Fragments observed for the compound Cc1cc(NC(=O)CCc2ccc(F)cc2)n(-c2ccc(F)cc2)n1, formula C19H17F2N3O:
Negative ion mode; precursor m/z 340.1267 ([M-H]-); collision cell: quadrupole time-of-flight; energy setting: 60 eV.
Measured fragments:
mz_array = { 65.016, 95.029, 110.041, 121.044, 122.037, 134.041, 134.044, 135.037, 135.046, 139.030, 159.036, 180.061, 189.045, 189.073, 215.062, 216.058 };
intensity_array = { 16.3, 51.0, 100.0, 23.0, 93.1, 14.6, 10.0, 47.0, 9.6, 14.1, 97.3, 12.1, 9.5, 8.8, 21.9, 8.9 };
annotation = ["", "C6H4F-", "", "C8H6F-", "C5H4N3O-", "", "", "", "", "C9H3N2-", "C9H4FN2-", "", "", "", "", "C11H7FN3O-"]
CCS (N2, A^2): 183.2
